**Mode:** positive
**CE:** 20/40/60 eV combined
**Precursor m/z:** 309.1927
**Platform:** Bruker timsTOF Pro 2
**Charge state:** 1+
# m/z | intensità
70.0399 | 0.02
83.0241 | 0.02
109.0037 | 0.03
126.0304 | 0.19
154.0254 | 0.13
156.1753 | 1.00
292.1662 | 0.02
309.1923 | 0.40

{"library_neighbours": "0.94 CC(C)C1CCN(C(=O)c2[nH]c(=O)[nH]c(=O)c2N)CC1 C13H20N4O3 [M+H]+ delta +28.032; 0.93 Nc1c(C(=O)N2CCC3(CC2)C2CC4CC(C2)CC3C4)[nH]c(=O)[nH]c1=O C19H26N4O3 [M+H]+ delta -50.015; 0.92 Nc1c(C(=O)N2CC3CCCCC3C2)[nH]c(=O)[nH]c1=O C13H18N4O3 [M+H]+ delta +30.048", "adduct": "[M+H]+", "neutral_mass": "308.1848", "candidate_formulas": "C12H25FN4O4 (-1.8 ppm), C15H24N4O3 (+1.9 ppm), C14H28O7 (+6.2 ppm), C10H22F2N8O (-9.9 ppm); 15 CHNOPSFCl formulas within 10 ppm", "formula": "C15H24N4O3", "fragments": "156.1753 C10H22N+, 154.0254 C5H4N3O3+, 126.0304 C4H4N3O2+", "smiles": "CC(C)CCC1CCN(C(=O)c2[nH]c(=O)[nH]c(=O)c2N)CC1"}
